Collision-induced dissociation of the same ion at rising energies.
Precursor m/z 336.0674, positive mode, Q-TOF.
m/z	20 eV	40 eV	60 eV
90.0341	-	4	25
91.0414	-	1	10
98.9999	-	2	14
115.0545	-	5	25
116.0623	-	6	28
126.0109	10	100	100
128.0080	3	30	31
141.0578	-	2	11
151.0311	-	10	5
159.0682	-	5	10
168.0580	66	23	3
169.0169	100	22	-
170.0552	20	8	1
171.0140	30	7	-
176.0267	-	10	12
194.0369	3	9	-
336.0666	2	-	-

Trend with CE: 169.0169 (C7H6ClN2O+) dominant early, 126.0109 (C6H5ClN+) dominant late.
Precursor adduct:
[M+H]+
Fragmentation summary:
176.0267 C10H7ClN+, 169.0169 C7H6ClN2O+, 168.0580 C9H11ClN+, 151.0311 C9H8Cl+, 141.0578 C10H7N+, 126.0109 C6H5ClN+, 116.0623 C9H8+, 115.0545 C9H7+
Q: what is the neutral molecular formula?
C16H15Cl2N3O
Which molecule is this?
5-chloro-N-[(5-chloropyridin-2-yl)methyl]-1,2,3,4-tetrahydroisoquinoline-2-carboxamide
Deduced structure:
O=C(NCc1ccc(Cl)cn1)N1CCc2c(Cl)cccc2C1
